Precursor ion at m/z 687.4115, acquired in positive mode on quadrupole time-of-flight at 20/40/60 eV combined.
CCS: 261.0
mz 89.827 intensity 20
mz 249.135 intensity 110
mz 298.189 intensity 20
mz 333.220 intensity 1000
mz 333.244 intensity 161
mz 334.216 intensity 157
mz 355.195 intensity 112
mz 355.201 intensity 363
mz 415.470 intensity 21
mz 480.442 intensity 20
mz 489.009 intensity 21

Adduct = [2M+Na]+
Neutral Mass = 332.2100
Formula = C19H28N2O3
